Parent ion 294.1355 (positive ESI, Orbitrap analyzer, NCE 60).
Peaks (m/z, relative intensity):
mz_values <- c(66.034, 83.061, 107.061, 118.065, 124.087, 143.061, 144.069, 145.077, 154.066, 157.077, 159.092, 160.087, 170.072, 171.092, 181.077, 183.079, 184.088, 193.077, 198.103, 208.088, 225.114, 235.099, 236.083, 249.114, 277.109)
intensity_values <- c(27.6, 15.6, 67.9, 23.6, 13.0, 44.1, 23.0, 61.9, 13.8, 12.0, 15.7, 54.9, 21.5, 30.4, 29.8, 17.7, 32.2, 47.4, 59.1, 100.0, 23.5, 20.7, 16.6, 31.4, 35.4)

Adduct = [M+H]+
Formula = C16H15N5O
Fragments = 277.109 C16H13N4O+; 160.087 C9H10N3+; 145.077 C9H9N2+; 143.061 C9H7N2+; 107.061 C6H7N2+
Smiles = c1(C)nc2c(c(=O)[nH]1)CN(c1ncnc3ccc(C)cc13)C2
